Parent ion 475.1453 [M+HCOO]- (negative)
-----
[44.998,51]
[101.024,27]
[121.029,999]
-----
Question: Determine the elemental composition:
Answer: C19H26O11
Question: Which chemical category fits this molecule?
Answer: Organic oxygen compounds > Organooxygen compounds > Carbohydrates and carbohydrate conjugates
Question: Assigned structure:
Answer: O=C(OCC1OC(OC2COC(CO)C(O)C2O)C(O)C(O)C1O)c1ccccc1
Question: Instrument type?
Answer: Orbitrap ID-X
Question: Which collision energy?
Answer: NCE 60%
